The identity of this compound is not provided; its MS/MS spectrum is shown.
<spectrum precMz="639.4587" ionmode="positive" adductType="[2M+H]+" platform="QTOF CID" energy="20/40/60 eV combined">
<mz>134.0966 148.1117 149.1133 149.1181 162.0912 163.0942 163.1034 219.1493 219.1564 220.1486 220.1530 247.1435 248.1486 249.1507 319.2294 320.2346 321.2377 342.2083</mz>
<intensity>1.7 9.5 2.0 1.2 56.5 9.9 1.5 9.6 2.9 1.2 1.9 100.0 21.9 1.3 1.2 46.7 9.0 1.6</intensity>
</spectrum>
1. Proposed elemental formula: C18H29N3O2
2. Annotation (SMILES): CCN(CC(=O)NC(C)(C)C)C(=O)c1cccc(NC(C)C)c1
